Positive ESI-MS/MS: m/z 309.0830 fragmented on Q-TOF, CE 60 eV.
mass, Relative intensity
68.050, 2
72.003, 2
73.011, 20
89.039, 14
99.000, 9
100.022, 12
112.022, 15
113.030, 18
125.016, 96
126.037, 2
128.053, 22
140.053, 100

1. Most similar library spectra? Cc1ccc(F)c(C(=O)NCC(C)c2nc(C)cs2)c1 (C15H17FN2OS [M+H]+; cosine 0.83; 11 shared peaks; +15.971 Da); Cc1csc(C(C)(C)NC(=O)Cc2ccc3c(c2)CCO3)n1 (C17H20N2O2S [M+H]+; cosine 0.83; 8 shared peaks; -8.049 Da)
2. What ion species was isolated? [M+H]+
3. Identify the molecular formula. C15H17ClN2OS
4. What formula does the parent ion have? C15H18ClN2OS+
5. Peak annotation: 140.053 C7H10NS+, 128.053 C6H10NS+, 125.016 C7H6Cl+
6. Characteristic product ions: 125.016 = chlorobenzyl
7. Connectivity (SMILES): Cc1csc(C(C)CNC(=O)Cc2ccccc2Cl)n1
